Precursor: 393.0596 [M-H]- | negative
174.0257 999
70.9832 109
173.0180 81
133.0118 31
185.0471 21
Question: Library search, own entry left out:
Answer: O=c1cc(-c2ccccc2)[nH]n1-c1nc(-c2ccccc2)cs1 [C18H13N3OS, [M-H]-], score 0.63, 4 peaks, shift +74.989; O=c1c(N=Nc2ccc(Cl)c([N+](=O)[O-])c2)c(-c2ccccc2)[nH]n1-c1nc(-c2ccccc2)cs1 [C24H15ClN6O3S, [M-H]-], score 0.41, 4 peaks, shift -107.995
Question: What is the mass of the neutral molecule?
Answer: 394.0671
Question: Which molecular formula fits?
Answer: C18H14N6OS2
Question: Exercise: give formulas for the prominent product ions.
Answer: 174.0257 C9H6N2S-; 173.0180 C9H5N2S-
Question: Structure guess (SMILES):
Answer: S(C)c1nnnn1-c1ccc(C(=O)Nc2nc(-c3ccccc3)cs2)cc1
Question: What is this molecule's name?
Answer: 4-[5-(methylsulfanyl)-1H-tetrazol-1-yl]-N-(4-phenyl-1,3-thiazol-2-yl)benzamide
Question: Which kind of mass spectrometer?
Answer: Orbitrap ID-X
Question: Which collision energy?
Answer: NCE 60%
